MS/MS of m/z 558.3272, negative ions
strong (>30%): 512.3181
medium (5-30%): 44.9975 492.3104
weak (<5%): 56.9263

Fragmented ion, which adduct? [M+HCOO]-. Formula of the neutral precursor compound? C29H41F2N5O. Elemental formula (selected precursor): C30H42F2N5O3-. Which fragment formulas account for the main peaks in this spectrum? 512.3181 C29H40F2N5O-. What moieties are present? amide, tertiary amine, benzene ring, piperidine, pyrrolidine. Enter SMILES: C12CCC(CC(n3c(C)nnc3C(C)C)C1)N2CCC(NC(=O)C1CCC(F)(F)CC1)c1ccccc1. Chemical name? Maraviroc. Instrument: Orbitrap ID-X. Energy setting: 20% (normalized).
